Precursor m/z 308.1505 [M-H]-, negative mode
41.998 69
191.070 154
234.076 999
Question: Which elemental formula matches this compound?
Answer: C16H23NO5
Question: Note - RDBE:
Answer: 6
Question: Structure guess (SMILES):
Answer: CCOc1ccc(CC(NC(=O)OC(C)(C)C)C(=O)O)cc1
Question: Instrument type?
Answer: Orbitrap ID-X
Question: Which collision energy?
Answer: NCE 20
